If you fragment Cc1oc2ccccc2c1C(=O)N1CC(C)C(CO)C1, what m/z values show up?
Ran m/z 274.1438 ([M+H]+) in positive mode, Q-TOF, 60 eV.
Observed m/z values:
77.0386   844 C6H5+; 79.0540   43 C6H7+; 80.0495   23 C5H6N+; 81.0566   25 C5H7N+;
81.0700   35 C6H9+; 82.0286   24 C4H4NO+; 102.0467   88 C8H6+; 103.0545   1000 C8H7+;
131.0494   219 C9H7O+; 159.0444   730 C10H7O2+
CCS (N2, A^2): 162.9
